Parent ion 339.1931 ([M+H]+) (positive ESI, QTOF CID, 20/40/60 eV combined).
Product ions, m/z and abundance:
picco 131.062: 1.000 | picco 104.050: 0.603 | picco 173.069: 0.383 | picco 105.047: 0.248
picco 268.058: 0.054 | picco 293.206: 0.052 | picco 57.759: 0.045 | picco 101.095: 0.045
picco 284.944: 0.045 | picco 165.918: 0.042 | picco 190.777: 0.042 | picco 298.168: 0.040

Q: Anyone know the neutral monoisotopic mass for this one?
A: 338.1855
Q: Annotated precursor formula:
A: C18H23N6O+
Q: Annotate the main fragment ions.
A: 131.062 C8H7N2+, 105.047 C6H5N2+, 104.050 C7H6N+
Q: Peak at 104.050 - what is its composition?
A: C7H6N+
Q: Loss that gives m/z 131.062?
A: C10H16N4O
Q: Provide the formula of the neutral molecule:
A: C18H22N6O
Q: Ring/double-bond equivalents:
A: 11
Q: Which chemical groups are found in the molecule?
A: lactam; secondary amine; pyridine; pyrazole
Q: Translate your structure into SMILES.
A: CCn1nccc1C1NC(=O)CCC1NCc1cnn2ccccc12
